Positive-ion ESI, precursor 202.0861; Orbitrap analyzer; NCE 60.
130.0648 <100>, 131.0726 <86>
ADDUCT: [M+H-H2O]+
FORMULA: C12H13NO3
PRECURSOR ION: C12H12NO2+
RDBE: 7
GROUPS: carboxylic acid; methoxy; benzene ring; indole
SMILES: c1(OC)ccc2c(c1)c(C(=O)O)c(C)n2C
